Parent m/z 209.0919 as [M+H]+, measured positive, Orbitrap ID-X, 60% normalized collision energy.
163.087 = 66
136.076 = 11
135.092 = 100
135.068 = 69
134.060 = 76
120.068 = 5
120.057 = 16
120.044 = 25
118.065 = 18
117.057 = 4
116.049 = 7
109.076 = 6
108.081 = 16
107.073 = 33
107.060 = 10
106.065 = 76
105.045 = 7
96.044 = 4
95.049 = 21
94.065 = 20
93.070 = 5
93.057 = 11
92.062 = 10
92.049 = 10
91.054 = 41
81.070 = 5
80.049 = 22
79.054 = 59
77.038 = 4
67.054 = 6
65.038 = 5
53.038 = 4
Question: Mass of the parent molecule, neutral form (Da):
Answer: 208.0848
Question: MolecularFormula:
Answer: C10H12N2O3
Question: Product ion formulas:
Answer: 163.087 C9H11N2O+; 135.092 C8H11N2+; 135.068 C8H9NO+; 134.060 C8H8NO+; 120.044 C7H6NO+
Question: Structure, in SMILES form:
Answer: O=C(O)Cn1ncc2c(c1=O)CCCC2
